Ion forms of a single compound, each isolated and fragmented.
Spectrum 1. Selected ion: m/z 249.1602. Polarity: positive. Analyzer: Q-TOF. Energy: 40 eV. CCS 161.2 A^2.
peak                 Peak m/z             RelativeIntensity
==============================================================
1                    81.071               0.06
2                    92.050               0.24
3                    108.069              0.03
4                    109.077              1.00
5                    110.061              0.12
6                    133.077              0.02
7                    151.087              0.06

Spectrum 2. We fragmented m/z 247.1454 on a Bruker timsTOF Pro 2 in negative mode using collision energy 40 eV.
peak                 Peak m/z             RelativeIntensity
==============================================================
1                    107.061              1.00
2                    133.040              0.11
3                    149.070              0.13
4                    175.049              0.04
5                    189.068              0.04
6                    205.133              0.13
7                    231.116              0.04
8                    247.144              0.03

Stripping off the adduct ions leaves 248.1529 from 249.1602 as [M+H]+, 248.1527 from 247.1454 as [M-H]-.
Neutral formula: C14H20N2O2. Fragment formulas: from the [M+H]+ precursor, 151.087 C8H11N2O+, 109.077 C6H9N2+, 92.050 C6H6N+, 81.071 C6H9+. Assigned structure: CC(=O)Nc1cccc(NC(=O)CCC(C)C)c1.
